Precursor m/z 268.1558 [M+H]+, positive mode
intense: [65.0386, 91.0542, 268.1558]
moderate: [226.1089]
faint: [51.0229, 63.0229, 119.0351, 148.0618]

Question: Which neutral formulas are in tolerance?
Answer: C15H17N5 (+0.5 ppm), C11H22FNO5 (+1.2 ppm), C12H18FN5O (-3.8 ppm); 5 CHNOPSFCl formulas within 5 ppm
Question: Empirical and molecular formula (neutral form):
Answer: C15H17N5
Question: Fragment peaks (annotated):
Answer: 226.1089 C12H12N5+; 148.0618 C6H6N5+; 91.0542 C7H7+
Question: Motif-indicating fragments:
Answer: 91.0542 = benzyl/tropylium
Question: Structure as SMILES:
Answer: c1ccccc1CNc1ncnc2c1ncn2C(C)C
Question: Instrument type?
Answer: Orbitrap ID-X, MSn scans merged into one pseudo-MS2
Question: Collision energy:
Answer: NCE 20/30/40/45/60 merged
